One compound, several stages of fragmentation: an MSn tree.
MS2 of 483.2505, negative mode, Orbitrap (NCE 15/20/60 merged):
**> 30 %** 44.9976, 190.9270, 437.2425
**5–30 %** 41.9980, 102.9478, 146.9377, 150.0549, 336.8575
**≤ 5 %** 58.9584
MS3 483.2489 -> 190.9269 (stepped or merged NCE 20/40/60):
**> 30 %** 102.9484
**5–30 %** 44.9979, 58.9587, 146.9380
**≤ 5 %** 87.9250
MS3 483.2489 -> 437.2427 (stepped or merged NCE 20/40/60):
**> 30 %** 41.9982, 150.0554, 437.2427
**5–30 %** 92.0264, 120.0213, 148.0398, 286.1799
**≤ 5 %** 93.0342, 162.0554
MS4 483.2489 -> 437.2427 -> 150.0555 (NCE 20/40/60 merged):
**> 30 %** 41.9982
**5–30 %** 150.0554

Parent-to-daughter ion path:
C27H35N2O6- -(CH2O2)-> C26H33N2O4- -(C18H25NO2)-> C8H8NO2-
1. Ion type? [M+HCOO]-
2. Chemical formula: C26H34N2O4
3. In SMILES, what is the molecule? COc1ccc(C(=O)NCC2(C)CC(NC(=O)c3ccc(OC)cc3)CC(C)(C)C2)cc1
